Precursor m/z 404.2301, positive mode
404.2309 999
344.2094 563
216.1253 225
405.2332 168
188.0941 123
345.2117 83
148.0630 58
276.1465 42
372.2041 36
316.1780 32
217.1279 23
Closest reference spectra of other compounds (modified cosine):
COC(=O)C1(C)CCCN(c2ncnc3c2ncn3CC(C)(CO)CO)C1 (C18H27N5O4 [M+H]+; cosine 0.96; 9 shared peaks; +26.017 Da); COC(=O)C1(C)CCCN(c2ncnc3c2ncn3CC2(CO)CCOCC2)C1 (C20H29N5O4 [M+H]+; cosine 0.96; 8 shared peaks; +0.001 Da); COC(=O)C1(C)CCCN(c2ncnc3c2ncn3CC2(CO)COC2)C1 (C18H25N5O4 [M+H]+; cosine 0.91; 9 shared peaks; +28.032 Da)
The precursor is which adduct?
[M+H]+
What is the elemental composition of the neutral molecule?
C20H29N5O4
Identify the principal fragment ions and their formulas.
372.2041 C19H26N5O3+; 344.2094 C18H26N5O2+; 316.1780 C16H22N5O2+; 276.1465 C13H18N5O2+; 216.1253 C11H14N5+; 188.0941 C9H10N5+; 148.0630 C6H6N5+
Does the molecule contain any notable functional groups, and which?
ester, alcohol, methoxy, piperidine, imidazole, pyrimidine
Which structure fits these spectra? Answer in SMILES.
C1CN(c2ncnc3c2ncn3CC(CO)C2CCOC2)CC(C)(C(=O)OC)C1
Which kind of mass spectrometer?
Bruker timsTOF Pro 2
Energy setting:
20/40/60 eV combined
Collision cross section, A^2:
199.9
